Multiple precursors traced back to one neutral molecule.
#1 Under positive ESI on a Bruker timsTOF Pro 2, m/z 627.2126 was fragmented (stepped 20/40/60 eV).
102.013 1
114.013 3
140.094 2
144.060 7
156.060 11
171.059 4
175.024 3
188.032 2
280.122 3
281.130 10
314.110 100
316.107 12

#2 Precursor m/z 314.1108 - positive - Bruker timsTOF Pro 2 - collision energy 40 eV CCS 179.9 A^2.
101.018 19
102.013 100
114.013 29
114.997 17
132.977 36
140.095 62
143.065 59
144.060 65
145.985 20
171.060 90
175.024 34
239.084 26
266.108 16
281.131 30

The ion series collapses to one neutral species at 313.1027 from 627.2126 as [2M+H]+; 313.1035 from 314.1108 as [M+H]+.
1. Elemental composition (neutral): C12H19N5OS2
2. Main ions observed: from the [M+H]+ precursor, 171.060 C7H11N2OS+; 145.985 C3H4N3S2+; 144.060 C5H10N3S+; 143.065 C6H11N2S+; 102.013 C2H4N3S+
3. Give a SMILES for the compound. CC(C)Nc1nnc(SCc2nnc(C(C)(C)C)o2)s1
